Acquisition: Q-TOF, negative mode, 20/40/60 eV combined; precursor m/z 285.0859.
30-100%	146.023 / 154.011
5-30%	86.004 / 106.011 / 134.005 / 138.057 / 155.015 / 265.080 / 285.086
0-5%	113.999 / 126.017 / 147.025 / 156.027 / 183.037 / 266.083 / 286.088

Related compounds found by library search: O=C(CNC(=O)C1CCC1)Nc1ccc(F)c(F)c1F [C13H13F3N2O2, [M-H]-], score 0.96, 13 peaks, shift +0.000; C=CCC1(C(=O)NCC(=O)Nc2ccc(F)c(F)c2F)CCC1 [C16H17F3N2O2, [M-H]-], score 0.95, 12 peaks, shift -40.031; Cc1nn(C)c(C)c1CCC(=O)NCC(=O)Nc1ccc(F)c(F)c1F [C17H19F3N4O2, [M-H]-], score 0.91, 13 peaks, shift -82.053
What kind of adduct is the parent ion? [M-H]-
What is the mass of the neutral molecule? 286.0929
Which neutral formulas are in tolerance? C13H13F3N2O2 (+0.9 ppm), C11H10N8O2 (+1.8 ppm), C10H14F4N2O3 (-3.1 ppm), C8H14ClF3N6 (+3.9 ppm); 37 CHNOPSFCl formulas within 10 ppm
What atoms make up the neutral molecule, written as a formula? C13H13F3N2O2
Write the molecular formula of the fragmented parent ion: C13H12F3N2O2-
Losses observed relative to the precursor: FH (hydrogen fluoride) to 265.080
What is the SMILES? c1(NC(=O)CNC(=O)C2CC2C)ccc(F)c(F)c1F
